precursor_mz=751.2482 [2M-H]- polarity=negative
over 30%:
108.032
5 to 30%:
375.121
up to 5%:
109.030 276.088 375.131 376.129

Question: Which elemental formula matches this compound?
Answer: C19H16N6O3
Question: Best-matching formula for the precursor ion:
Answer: C38H31N12O6-
Question: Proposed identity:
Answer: N-(4-phenoxyphenyl)-3-[3-(4H-1,2,4-triazol-3-yl)-1,2,4-oxadiazol-5-yl]propanamide
Question: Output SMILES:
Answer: O=C(CCc1nc(-c2nnc[nH]2)no1)Nc1ccc(Oc2ccccc2)cc1
Question: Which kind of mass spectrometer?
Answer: Bruker timsTOF Pro 2
Question: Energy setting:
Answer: 40 eV
Question: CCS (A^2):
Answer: 267.6
